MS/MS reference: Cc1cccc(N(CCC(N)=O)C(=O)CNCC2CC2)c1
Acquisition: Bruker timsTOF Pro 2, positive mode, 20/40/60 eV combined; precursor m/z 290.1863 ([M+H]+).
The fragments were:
179.118 (999), 120.082 (892), 84.082 (206), 290.187 (200), 91.056 (72), 162.092 (48), 219.114 (35), 273.161 (35)
Ion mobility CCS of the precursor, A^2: 171.8
